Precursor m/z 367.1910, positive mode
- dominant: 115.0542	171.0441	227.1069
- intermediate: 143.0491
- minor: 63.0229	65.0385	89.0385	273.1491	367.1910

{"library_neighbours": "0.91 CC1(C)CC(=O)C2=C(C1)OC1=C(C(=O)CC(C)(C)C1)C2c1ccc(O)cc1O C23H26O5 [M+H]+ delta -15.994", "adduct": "[M+H]+", "candidate_formulas": "C23H26O4 (+1.7 ppm), C21H28F2OS (+2.3 ppm), C11H26F4N6OS (+3.4 ppm), C13H24F6N4O (-4.7 ppm); 26 CHNOPSFCl formulas within 5 ppm", "formula": "C23H26O4", "fragments": "227.1069 C15H15O2+; 171.0441 C11H7O2+; 143.0491 C10H7O+; 115.0542 C9H7+; 89.0385 C7H5+", "smiles": "C1C(=O)C(C2C3=C(CC(C)(C)CC3=O)Oc3ccccc32)C(=O)CC1(C)C", "instrument": "Orbitrap ID-X, MSn scans merged into one pseudo-MS2", "collision_energy": "stepped or merged NCE 20/30/40/60"}
